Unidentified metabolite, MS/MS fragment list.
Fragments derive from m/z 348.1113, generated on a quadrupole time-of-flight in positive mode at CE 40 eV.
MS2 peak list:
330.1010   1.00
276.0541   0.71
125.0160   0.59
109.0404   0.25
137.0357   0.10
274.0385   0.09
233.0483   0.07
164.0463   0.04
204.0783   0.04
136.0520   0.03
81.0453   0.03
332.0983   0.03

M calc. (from [M+H]+): 348.1113 - 1.0073 = 347.1040 Da
formula_candidates=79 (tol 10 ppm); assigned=C17H18ClN3O3; error=+1.0 ppm; rdbe=10
Reading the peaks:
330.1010 C17H17ClN3O2+, loss of water (H2O)
276.0541 C13H11ClN3O2+, loss of C4H8O
274.0385 C13H9ClN3O2+, loss of C4H10O
233.0483 C12H10ClN2O+, loss of C5H9NO2
164.0463 C7H6N3O2+, loss of C10H13ClO
125.0160 C7H6Cl+, loss of C10H13N3O3; chlorobenzyl
109.0404 C5H5N2O+, loss of C12H14ClNO2
81.0453 C4H5N2+, loss of C13H14ClNO3
Our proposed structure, Cn1nc(C(=O)O)cc1C(=O)N(Cc1ccccc1Cl)CC1CC1, matches the formula C17H18ClN3O3.
